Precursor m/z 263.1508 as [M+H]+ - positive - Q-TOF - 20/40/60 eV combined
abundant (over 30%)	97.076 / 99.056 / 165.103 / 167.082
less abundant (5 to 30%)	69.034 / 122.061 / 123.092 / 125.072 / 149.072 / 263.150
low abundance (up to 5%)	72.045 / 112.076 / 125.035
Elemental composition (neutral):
C13H18N4O2
What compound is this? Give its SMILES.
Cc1cc(C)n(C(C)CC(=O)Nc2cc(C)on2)n1
